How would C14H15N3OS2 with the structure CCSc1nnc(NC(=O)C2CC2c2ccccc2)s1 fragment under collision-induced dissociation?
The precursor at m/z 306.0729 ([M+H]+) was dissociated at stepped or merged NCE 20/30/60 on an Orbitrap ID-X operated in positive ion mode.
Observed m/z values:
{"moz": [306.0732, 162.0154, 155.0603, 145.0648, 133.9841, 127.0542, 117.0698, 115.0542, 99.9963, 91.0541, 75.0010, 43.0291],
 "RelativeIntensity": [53, 100, 29, 44, 41, 4, 28, 9, 4, 3, 7, 3]}
